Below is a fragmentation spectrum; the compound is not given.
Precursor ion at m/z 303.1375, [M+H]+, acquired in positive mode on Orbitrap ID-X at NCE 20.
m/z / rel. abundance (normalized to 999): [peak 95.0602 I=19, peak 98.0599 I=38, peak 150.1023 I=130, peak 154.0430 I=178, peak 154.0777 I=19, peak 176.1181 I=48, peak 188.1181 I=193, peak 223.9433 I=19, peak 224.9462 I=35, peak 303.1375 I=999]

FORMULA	C14H18N6S
SMILES	Cc1cc(NC2CN(c3nnc(C)s3)C2)nc(C2CC2)n1
